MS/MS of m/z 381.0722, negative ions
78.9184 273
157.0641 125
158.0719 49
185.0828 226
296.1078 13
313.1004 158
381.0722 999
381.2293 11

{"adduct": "[M-H]-", "formula": "C19H19BrN4", "precursor_ion": "C19H18BrN4-", "diagnostic_ions": "78.9184 = bromide", "smiles": "Brc1cccc(C2(CNC(c3cccnc3)c3ncc[nH]3)CC2)c1", "name": "{[1-(3-bromophenyl)cyclopropyl]methyl}[(1H-imidazol-2-yl)(pyridin-3-yl)methyl]amine", "instrument": "Orbitrap ID-X", "collision_energy": "NCE 20"}
